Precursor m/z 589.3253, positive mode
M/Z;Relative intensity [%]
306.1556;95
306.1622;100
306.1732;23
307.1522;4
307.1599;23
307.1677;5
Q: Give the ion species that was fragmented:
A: [2M+Na]+
Q: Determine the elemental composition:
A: C17H21N3O
Q: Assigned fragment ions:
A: 306.1556 C17H21N3NaO+
Q: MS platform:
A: Bruker timsTOF Pro 2
Q: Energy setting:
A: 40 eV
Q: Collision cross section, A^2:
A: 239.3
